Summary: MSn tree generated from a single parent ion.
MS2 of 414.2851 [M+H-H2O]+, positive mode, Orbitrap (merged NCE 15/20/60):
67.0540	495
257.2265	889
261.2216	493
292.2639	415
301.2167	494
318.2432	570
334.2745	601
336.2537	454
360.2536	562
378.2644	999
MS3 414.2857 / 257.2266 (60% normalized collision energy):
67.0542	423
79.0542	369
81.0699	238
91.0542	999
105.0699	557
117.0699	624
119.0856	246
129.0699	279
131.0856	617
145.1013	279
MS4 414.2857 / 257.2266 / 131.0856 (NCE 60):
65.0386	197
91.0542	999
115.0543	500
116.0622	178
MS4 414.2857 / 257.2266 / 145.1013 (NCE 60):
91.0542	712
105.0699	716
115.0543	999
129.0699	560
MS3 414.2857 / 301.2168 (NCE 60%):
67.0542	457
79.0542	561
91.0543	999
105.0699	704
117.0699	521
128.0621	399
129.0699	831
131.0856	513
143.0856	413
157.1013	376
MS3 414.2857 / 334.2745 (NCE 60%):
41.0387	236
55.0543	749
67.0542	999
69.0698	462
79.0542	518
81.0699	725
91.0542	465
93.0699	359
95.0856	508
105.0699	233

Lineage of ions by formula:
C22H40NO6+, minus CH4O4 gives C21H36NO2+
{"formula": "C22H41NO7", "np_class": "Fatty acids; Sphingolipids; Sphingoid bases", "smiles": "CCCCCCC(O)CCCCCCC=CC(O)C(O)C(O)C(NC(C)=O)C(=O)O", "name": "Sphingofungin D", "main_family": "Trichocomaceae"}
